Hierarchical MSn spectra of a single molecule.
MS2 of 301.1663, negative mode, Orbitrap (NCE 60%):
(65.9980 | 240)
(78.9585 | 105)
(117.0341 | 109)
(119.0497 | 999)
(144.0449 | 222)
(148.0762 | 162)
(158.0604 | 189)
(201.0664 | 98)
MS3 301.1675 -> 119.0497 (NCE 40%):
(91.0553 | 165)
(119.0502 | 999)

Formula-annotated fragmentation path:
C16H21N4O2- -(C8H14N4O)-> C8H7O-
Q: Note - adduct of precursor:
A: [M-H]-
Q: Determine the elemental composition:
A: C16H22N4O2
Q: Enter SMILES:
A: CC(c1cccc(O)c1)N(C)C(=O)c1cn(C(C)(C)C)nn1
